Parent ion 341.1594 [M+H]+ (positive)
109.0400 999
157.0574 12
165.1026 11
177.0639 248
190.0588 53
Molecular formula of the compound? C16H19F3N4O
Interpreted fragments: 190.0588 C7H7F3N3+; 177.0639 C7H8F3N2+; 109.0400 C5H5N2O+
What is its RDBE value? 8
Enter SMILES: Cc1cc(C(=O)N(CC(F)(F)F)c2ccccn2)nn1C(C)(C)C
Name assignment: 1-tert-butyl-5-methyl-N-(pyridin-2-yl)-N-(2,2,2-trifluoroethyl)-1H-pyrazole-3-carboxamide
Which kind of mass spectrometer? Bruker timsTOF Pro 2
Which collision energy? 40 eV
Collision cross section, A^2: 173.6
